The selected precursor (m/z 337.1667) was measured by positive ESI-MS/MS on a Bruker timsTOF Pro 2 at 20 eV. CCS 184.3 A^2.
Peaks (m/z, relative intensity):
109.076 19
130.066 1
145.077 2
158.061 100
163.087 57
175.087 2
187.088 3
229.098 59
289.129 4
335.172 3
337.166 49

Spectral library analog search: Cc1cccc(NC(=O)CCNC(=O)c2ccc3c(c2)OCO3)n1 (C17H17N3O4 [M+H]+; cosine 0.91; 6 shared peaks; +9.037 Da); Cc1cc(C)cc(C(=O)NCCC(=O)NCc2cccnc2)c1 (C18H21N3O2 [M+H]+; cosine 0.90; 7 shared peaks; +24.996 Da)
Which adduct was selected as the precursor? [M+H]+
Which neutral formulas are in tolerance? C16H21FN4O3 (-1.0 ppm), C19H20N4O2 (+2.4 ppm), C11H24N6O4S (+4.3 ppm); 43 CHNOPSFCl formulas within 10 ppm
Which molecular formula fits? C19H20N4O2
Parent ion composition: C19H21N4O2+
Top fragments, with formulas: 229.098 C13H13N2O2+; 163.087 C9H11N2O+; 158.061 C10H8NO+; 109.076 C6H9N2+
Groups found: amide; benzene ring; pyridine; indole
Structure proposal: C(=O)(NCCC(=O)Nc1cccc(C)n1)c1cccc2c1ccn2C
Assigned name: 3-[(1-methyl-1H-indol-4-yl)formamido]-N-(6-methylpyridin-2-yl)propanamide
